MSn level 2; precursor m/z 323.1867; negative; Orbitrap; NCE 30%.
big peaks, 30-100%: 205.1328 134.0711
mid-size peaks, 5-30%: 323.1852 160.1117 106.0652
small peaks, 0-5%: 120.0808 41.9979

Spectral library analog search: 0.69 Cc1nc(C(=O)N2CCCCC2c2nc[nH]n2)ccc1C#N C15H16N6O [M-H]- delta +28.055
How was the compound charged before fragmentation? [M-H]-
Q: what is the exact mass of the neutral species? 324.1950
Composition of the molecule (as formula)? C19H24N4O
Any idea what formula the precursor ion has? C19H23N4O-
Which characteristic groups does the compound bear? amide; aniline nitrogen; benzene ring; pyridine
SMILES: CCC(Nc1ccc(C)cc1C)C(=O)NN=Cc1cccc(C)n1
Proposed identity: 2-(2,4-dimethylanilino)-N'-[(6-methyl-2-pyridinyl)methylene]butanohydrazide
